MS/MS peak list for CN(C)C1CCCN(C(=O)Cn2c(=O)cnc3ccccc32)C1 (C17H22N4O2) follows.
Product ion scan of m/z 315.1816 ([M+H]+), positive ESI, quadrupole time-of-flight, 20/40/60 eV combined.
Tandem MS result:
Minor [0-5%]: 270.1244 [C15H16N3O2+] | Intermediate [5-30%]: 84.0814 [C5H10N+]; 104.0504 [C7H6N+]; 129.1397 [C7H17N2+] | Dominant [30-100%]: 131.0615 [C8H7N2+]; 159.0565 [C9H7N2O+]; 187.0511 [C10H7N2O2+]; 315.1819 [C17H23N4O2+]
